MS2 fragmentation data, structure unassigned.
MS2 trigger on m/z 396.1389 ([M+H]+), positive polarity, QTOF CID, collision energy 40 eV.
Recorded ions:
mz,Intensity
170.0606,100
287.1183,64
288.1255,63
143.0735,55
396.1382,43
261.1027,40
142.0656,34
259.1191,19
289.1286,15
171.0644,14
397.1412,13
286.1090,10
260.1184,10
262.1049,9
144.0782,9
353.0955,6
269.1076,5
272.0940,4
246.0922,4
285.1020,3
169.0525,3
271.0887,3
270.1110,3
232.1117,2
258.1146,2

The [M+H]+ assignment implies a neutral mass of 396.1389 - 1.0073 = 395.1316 Da.
137 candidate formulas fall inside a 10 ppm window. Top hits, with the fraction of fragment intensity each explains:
C16H16F3N7O2 -0.3 ppm, 97%
C19H26NO4PS -1.0 ppm, 97%
C20H26ClNO3S -1.4 ppm, 94%
C19H15F2N7O +2.6 ppm, 95%
C21H21N3O3S +3.2 ppm, 97%
Fragment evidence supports C21H21N3O3S and C16H16F3N7O2 equally; accepted formula C21H21N3O3S at +3.2 ppm with RDBE 13.
Explained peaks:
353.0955 C19H17N2O3S+, loss of C2H5N
288.1255 C19H16N2O+, loss of C2H6NO2S
287.1183 C19H15N2O+, loss of C2H7NO2S
286.1090 C19H14N2O+, loss of C2H8NO2S
269.1076 C19H13N2+, loss of C2H9NO3S
261.1027 C17H13N2O+, loss of C4H9NO2S
170.0606 C11H8NO+, loss of C10H14N2O2S
143.0735 C10H9N+, loss of C11H13N2O3S
142.0656 C10H8N+, loss of C11H14N2O3S
Interpreted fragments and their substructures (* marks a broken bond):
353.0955 *S(=O)(=O)c1ccc2c(c1)N(C(=O)c1cc(C)nc3ccccc13)CC2
288.1255 *c1ccc2c(c1)N(C(=O)c1cc(C)nc3ccccc13)CC2
287.1183 *c1ccc2c(c1)N(C(=O)c1cc(C)nc3ccccc13)CC2
286.1090 *c1ccc2c(c1)N(C(=O)c1cc(C)nc3ccccc13)CC2
Candidate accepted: Cc1cc(C(=O)N2CCc3ccc(S(=O)(=O)N(C)C)cc32)c2ccccc2n1, C21H21N3O3S.
